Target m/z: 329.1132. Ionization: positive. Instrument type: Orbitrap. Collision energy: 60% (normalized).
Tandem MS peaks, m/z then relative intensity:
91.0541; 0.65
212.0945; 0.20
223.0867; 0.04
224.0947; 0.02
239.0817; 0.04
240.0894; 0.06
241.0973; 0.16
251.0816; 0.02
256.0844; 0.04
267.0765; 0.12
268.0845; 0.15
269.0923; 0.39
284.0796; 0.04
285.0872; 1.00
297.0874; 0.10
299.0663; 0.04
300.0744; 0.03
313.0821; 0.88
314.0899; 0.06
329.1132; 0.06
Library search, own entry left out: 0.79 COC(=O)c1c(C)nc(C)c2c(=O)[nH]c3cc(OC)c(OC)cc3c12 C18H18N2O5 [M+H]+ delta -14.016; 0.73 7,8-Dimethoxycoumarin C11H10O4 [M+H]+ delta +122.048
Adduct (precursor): [M+H]+
neutral_monoisotopic_mass: 328.1059
Provide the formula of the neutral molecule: C17H16N2O5
Identify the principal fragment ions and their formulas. 313.0821 C16H13N2O5+, 285.0872 C15H13N2O4+, 269.0923 C15H13N2O3+, 268.0845 C15H12N2O3+, 241.0973 C14H13N2O2+
Structure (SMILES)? COc1cc2nc(O)c3c(C)nc(C)c(C(=O)O)c3c2cc1OC
